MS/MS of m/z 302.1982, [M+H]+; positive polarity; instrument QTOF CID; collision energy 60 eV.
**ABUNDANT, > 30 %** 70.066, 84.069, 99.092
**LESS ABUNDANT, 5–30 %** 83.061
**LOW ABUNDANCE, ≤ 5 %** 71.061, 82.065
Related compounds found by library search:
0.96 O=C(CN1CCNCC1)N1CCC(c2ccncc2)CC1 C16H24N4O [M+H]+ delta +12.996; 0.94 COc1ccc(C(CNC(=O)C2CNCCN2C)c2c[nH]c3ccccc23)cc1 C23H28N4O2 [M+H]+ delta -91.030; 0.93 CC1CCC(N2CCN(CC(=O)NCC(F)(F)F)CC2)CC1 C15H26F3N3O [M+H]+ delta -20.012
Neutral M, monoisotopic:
301.1903
Candidate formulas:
C16H23N5O (+2.2 ppm), C14H28N3O2P (-3.3 ppm), C10H25F2N5O3 (-5.4 ppm), C15H27NO5 (+6.6 ppm), C13H27N5OS (-9.0 ppm); 10 CHNOPSFCl formulas within 10 ppm
Q: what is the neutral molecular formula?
C16H23N5O
Major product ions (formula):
99.092 C5H11N2+, 84.069 C4H8N2+, 83.061 C4H7N2+, 70.066 C4H8N+
List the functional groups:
amide, secondary amine, tertiary amine, piperazine, pyrimidine
Annotation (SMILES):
C1Cc2nc(C3CC3)ncc2CN1C(=O)C1CNCCN1C
What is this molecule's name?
2-{2-cyclopropyl-5H,6H,7H,8H-pyrido[4,3-d]pyrimidine-6-carbonyl}-1-methylpiperazine
